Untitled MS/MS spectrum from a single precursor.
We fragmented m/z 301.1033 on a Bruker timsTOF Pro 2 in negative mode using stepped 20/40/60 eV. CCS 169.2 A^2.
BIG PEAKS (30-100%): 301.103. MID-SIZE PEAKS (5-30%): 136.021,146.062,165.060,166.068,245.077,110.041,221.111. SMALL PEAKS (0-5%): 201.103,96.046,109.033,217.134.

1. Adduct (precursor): [M-H]-
2. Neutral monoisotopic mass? 302.1100
3. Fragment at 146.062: C9H8NO-
4. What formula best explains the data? C13H19FN2O3S
5. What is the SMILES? CCC(=O)Nc1ccc(F)c(S(=O)(=O)NC(C)(C)C)c1
